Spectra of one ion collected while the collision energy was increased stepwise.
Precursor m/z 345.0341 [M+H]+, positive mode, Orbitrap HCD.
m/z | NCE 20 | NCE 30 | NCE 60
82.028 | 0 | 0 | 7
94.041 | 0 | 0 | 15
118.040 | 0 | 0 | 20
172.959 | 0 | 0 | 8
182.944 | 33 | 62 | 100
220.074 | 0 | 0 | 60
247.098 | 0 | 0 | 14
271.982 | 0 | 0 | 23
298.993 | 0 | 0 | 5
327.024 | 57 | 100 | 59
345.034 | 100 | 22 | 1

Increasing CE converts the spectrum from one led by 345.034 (C15H14BrN4O+) to one led by 182.944 (C7H4BrO+).
Fragment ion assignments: 327.024 C15H12BrN4+; 247.098 C15H11N4+; 220.074 C13H8N4+; 182.944 C7H4BrO+; 118.040 C6H4N3+. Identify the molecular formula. C15H13BrN4O. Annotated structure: CCc1nc2c(NC(=O)c3ccccc3Br)cccn2n1. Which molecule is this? 2-BROMO-N-{2-ETHYL-[1,2,4]TRIAZOLO[1,5-A]PYRIDIN-8-YL}BENZAMIDE.
